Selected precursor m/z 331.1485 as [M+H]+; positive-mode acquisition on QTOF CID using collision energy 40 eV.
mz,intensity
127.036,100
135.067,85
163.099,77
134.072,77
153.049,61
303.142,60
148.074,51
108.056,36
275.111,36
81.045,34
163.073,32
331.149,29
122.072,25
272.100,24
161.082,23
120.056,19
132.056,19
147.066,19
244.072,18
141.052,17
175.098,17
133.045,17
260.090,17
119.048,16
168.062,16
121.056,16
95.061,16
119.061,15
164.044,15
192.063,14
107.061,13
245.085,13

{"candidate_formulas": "C15H23FN2O3S (-0.4 ppm), C16H16F2N6 (+2.3 ppm), C11H19FN8OS (+7.8 ppm), C17H21F3O3 (-9.3 ppm), C18H19FN2O3 (+9.9 ppm); 58 CHNOPSFCl formulas within 10 ppm", "formula": "C16H16F2N6", "fragments": "168.062 C9H8F2N+; 164.044 C10H6F2+; 163.073 C6H7N6+; 141.052 C8H7F2+; 133.045 C9H6F+; 127.036 C7H5F2+", "smiles": "Cn1nnc2c(N3CCCC(c4ccc(F)c(F)c4)C3)ncnc21"}
